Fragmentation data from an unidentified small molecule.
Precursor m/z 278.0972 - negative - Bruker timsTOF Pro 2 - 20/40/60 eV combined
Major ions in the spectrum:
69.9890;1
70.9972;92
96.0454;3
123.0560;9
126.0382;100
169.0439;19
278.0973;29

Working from [M-H]-: M = 278.0972 + 1.0073 = 279.1045 Da.
Considering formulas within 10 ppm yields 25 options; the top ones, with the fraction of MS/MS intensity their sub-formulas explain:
C13H17N3O2S +1.2 ppm, 100%
C10H18FN3O3S -2.9 ppm, 100%
C8H18ClN7S +4.2 ppm, 100%
C11H22NO3PS -4.7 ppm, 100%
C12H22ClNO2S -5.4 ppm, 96%
Coverage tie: C13H17N3O2S and C8H18ClN7S. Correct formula C13H17N3O2S, mass error +1.2 ppm, RDBE 7.
Breaking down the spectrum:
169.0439 C7H9N2OS-, loss of C6H7NO
126.0382 C6H8NS-, loss of C7H8N2O2
123.0560 C6H7N2O-, loss of C7H9NOS
Structural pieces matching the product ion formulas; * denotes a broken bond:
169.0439 *NC(=O)c1sc(CC)nc1C
126.0382 *c1sc(CC)nc1C
123.0560 *NCc1c(C)noc1C
Compound: CCc1nc(C)c(C(=O)NCc2c(C)noc2C)s1; Formula: C13H17N3O2S
